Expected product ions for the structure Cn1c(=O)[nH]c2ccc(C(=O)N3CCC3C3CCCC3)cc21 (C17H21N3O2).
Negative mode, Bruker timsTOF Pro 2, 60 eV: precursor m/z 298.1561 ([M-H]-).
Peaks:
(131.026 | 4) C7H3N2O-
(132.032 | 13) C7H4N2O-
(146.049 | 100) C8H6N2O-
(147.056 | 20) C8H7N2O-
(157.029 | 4)
(160.028 | 7) C8H4N2O2-
CCS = 181.1
